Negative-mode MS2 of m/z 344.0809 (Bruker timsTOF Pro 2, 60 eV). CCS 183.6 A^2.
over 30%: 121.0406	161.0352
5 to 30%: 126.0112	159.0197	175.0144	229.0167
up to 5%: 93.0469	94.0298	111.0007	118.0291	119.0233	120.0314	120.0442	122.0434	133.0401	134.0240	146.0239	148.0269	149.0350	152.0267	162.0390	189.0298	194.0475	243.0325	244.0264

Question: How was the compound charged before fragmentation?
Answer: [M-H]-
Question: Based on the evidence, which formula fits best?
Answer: C17H16ClN3O3
Question: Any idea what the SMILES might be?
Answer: CCNc1ccc(Cl)cc1C(=O)Nc1ccc2c(c1)OCC(=O)N2
Question: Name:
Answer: 5-chloro-2-(ethylamino)-N-(3-oxo-3,4-dihydro-2H-1,4-benzoxazin-7-yl)benzamide
